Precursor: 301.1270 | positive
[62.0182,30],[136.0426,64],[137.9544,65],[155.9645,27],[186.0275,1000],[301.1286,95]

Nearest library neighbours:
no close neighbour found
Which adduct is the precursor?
[M+Na]+
Exact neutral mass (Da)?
278.1379
Top-ranked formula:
C13H18N4O3
Precursor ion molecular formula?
C13H18N4NaO3+
Give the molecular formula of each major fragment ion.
186.0275 C7H5N3NaO2+
Structure, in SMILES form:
CN(CC1CCOC1)C(=O)Nc1cccc(C(N)=O)n1
Name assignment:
6-({methyl[(oxolan-3-yl)methyl]carbamoyl}amino)pyridine-2-carboxamide
Instrument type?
Orbitrap ID-X
Collision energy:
NCE 30%
